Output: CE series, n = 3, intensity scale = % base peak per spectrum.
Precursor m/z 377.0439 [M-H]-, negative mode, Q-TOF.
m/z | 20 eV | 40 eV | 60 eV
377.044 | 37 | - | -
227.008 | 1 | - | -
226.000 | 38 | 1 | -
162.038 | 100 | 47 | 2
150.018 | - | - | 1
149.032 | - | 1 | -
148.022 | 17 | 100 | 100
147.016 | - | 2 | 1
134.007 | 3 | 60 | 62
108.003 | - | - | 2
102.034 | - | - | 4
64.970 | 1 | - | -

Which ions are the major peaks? 226.000 C9H8NO2S2-, 148.022 C8H6NS-, 134.007 C7H4NS-. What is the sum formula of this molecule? C17H15FN2O3S2. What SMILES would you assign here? O=C(CS(=O)(=O)Cc1nc2ccccc2s1)NCc1ccc(F)cc1. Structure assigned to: 2-[(1,3-benzothiazol-2-yl)methanesulfonyl]-N-[(4-fluorophenyl)methyl]acetamide.
